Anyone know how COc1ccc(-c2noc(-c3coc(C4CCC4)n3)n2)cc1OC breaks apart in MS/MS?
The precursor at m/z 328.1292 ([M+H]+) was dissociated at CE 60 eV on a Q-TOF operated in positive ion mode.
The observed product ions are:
150.056, 100 | 122.061, 62 | 122.024, 35 | 94.066, 32 | 93.058, 20 | 77.040, 18 | 94.029, 9 | 67.055, 7 | 92.050, 6 | 256.074, 6 | 147.057, 5 | 78.035, 5 | 228.077, 5 | 107.039, 4 | 199.074, 3
Collision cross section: 182.8
